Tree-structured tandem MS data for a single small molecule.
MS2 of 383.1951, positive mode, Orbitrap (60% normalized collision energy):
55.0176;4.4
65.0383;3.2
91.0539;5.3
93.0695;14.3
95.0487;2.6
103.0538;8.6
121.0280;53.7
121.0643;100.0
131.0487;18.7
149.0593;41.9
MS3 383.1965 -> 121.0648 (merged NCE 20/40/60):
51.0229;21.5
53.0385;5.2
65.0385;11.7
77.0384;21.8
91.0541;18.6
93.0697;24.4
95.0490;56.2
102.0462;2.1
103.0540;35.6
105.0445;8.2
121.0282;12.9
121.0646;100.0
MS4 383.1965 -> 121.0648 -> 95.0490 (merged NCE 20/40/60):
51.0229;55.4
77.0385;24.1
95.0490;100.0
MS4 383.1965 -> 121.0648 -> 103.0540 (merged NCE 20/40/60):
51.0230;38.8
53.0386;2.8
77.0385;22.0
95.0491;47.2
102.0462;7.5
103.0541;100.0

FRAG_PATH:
C22H27N2O4+ -(C14H18N2O3)-> C8H9O+ -(C2H2)-> C6H7O+
C22H27N2O4+ -(C14H18N2O3)-> C8H9O+ -(H2O)-> C8H7+
- Precursor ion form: [M+H]+
- Provide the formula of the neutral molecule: C22H26N2O4
- Report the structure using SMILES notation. CCOc1ccccc1C(=O)N1CCCC1C(=O)NCCc1ccc(O)cc1
